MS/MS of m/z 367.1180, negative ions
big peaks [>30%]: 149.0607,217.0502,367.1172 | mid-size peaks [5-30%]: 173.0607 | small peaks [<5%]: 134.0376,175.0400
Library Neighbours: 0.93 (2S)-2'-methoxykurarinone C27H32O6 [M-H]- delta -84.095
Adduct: [M-H]-
Formula: C21H20O6
Precursor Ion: C21H19O6-
Fragments: 217.0502 C12H9O4-, 175.0400 C10H7O3-, 173.0607 C11H9O2-, 149.0607 C9H9O2-
Class: Linear diarylheptanoids
Np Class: Shikimates and Phenylpropanoids; Diarylheptanoids; Linear diarylheptanoids
Smiles: C(=CC(=O)CC(=O)C=Cc1ccc(O)c(OC)c1)c1ccc(O)c(OC)c1
Name: curcumin
Instrument: Orbitrap ID-X
Collision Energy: NCE 15%
